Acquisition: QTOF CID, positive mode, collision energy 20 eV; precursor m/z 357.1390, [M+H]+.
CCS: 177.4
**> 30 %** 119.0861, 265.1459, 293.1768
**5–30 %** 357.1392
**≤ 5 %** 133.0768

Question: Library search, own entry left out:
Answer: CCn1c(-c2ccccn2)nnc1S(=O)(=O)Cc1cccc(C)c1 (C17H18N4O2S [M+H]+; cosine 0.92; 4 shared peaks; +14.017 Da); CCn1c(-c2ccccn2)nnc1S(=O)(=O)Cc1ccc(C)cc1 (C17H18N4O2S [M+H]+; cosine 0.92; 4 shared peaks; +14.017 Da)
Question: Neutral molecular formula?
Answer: C18H20N4O2S
Question: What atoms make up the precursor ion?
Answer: C18H21N4O2S+
Question: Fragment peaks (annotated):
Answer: 119.0861 C9H11+
Question: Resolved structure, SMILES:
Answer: CCn1c(-c2ccccn2)nnc1S(=O)(=O)Cc1cc(C)cc(C)c1
